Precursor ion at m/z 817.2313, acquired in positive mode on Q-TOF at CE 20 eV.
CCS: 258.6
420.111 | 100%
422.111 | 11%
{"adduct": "[2M+Na]+", "neutral_mass": "397.1209", "formula": "C19H19N5O3S", "precursor_ion": "C38H38N10NaO6S2+"}
